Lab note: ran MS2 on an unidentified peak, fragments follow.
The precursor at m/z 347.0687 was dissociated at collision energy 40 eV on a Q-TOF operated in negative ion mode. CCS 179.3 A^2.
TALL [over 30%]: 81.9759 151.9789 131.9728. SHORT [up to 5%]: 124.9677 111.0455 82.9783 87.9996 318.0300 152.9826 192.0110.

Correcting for [M-H]-, the parent compound comes out at 347.0687 + 1.0073 = 348.0760 Da.
Accurate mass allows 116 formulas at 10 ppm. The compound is C14H15F3N2O3S (+1.2 ppm, 7 rings plus double bonds).
How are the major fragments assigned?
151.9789 C4HF3NS-, loss of C10H13NO3
131.9728 C4F2NS-, loss of C10H14FNO3
111.0455 C6H7O2-, loss of C8H7F3N2OS
81.9759 C3NS-, loss of C11H14F3NO3
Give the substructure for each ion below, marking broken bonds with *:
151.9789 *c1nc(C(F)(F)F)cs1
111.0455 *c1ccc(COC)o1
81.9759 *c1csc(*)n1
Final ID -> C(=O)(NC(CC)c1nc(C(F)(F)F)cs1)c1ccc(COC)o1 | C14H15F3N2O3S
